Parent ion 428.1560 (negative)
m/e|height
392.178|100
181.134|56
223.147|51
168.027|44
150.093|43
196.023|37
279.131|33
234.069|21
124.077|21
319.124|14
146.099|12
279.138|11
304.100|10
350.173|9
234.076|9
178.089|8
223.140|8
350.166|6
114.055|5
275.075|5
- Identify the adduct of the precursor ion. [M+Cl]-
- Formula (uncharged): C20H25F2N3O3
- Neutral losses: ClH (hydrogen chloride) to 392.178
- Annotated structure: CC(=O)NCC12CC(C(=O)NCc3cc(F)cc(F)c3)(C1)C1(CCNCC1)O2
- Instrument: Bruker timsTOF Pro 2
- Which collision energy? 40 eV
- Collision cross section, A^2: 201.9
